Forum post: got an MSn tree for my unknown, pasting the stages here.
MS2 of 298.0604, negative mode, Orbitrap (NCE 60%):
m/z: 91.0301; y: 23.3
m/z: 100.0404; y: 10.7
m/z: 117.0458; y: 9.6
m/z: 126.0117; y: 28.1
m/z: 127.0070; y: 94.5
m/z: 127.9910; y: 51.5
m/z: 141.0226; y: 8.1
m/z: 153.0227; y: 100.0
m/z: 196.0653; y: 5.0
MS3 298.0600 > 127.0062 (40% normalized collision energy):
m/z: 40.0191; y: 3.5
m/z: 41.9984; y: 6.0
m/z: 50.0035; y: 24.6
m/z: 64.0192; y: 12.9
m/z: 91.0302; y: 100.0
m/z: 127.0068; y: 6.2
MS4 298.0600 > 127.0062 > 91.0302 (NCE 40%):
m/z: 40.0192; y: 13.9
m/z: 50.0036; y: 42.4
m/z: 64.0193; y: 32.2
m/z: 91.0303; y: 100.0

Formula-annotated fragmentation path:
C12H13ClN3O4- -(C7H9NO4)-> C5H4ClN2- -(ClH)-> C5H3N2-
{"adduct": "[M-H]-", "formula": "C12H14ClN3O4", "smiles": "O=C(O)c1cnc(N2CCN(C(=O)CO)CC2)c(Cl)c1"}
